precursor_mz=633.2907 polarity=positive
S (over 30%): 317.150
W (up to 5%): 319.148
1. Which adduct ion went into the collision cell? [2M+H]+
2. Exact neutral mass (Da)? 316.1423
3. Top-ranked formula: C17H20N2O4
4. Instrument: Bruker timsTOF Pro 2
5. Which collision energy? 20 eV
6. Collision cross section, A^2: 233.8
